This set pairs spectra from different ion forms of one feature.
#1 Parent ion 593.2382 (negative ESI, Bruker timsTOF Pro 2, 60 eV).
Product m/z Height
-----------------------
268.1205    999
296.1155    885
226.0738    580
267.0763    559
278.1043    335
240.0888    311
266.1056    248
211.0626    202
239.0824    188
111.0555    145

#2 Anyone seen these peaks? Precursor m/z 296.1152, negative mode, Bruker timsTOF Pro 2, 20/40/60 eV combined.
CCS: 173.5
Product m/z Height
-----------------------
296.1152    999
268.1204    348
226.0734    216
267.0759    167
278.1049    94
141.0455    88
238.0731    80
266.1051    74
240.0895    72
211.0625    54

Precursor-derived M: 297.1227 from 593.2382 as [2M-H]-; 297.1225 from 296.1152 as [M-H]-.
From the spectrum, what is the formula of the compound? C15H15N5O2
Assign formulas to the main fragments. from the [2M-H]- precursor, 296.1155 C15H14N5O2-, 278.1043 C15H12N5O-, 268.1205 C14H14N5O-, 240.0888 C12H10N5O-, 226.0738 C11H8N5O-
Structure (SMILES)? O=c1[nH]c(NC2(CO)CC2)nc2c1cnn2-c1ccccc1
